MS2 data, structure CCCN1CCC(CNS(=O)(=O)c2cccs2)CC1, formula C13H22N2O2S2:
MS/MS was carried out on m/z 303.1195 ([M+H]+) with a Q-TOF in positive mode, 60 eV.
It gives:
146.9578 / 188 C4H3O2S2+
140.1440 / 190 C9H18N+
110.0972 / 999 C7H12N+
108.0815 / 107 C7H10N+
98.9905 / 181
98.0971 / 780 C6H12N+
96.0813 / 224 C6H10N+
95.0734 / 163 C6H9N+
94.0660 / 200 C6H8N+
84.0811 / 126 C5H10N+
82.0654 / 270 C5H8N+
79.0545 / 105 C6H7+
